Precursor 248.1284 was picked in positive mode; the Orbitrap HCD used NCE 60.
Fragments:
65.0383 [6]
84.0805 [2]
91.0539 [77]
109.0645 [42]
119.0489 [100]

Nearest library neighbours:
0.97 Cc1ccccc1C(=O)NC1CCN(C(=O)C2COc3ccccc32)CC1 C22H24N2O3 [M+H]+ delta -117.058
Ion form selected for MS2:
[M+H]+
Formulas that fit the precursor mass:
C14H17NO3 (+1.1 ppm), C7H17N7OS (-1.6 ppm), C11H18FNO4 (-3.5 ppm), C9H18ClN5O (+4.6 ppm); 5 CHNOPSFCl formulas within 5 ppm
Elemental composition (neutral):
C14H17NO3
Write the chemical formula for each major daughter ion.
119.0489 C8H7O+; 91.0539 C7H7+; 65.0383 C5H5+
Rings/DBs:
7
Output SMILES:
Cc1ccc(C(=O)N2CCCC(C(=O)O)C2)cc1
